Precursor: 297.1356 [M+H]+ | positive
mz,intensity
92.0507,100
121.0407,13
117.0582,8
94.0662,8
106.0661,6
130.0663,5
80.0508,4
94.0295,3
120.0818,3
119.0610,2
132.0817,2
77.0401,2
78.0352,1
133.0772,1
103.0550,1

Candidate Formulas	C13H17FN4O3 (-0.5 ppm), C16H16N4O2 (+3.4 ppm), C13H22F2O3S (+8.6 ppm), C11H14F2N8 (-8.9 ppm); 29 CHNOPSFCl formulas within 10 ppm
Formula	C16H16N4O2
Fragments	130.0663 C9H8N+, 121.0407 C6H5N2O+, 117.0582 C8H7N+, 106.0661 C7H8N+, 94.0662 C6H8N+, 92.0507 C6H6N+, 80.0508 C5H6N+
Smiles	c1cncc(CN(Cc2nc(-c3ccoc3)no2)C2CC2)c1
Instrument	Bruker timsTOF Pro 2
Collision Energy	60 eV
Ccs	165.4
